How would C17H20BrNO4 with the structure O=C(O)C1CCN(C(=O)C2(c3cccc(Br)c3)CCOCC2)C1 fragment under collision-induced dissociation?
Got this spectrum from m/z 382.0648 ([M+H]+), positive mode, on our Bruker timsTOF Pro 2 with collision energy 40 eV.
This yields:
87.045 3 C4H7O2+
98.060 4 C5H8NO+
104.062 8
116.063 30
116.071 10 C5H10NO2+
129.071 20 C10H9+
130.078 67 C10H10+
132.091 4
141.071 5 C11H9+
142.079 54 C11H10+
160.089 18 C11H12O+
168.965 100 C7H6Br+
180.966 11 C8H6Br+
182.981 48 C8H8Br+
192.966 4 C9H6Br+
194.981 42 C9H8Br+
208.996 45 C10H10Br+
220.997 26 C11H10Br+
239.007 64 C11H12BrO+
CCS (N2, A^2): 174.9
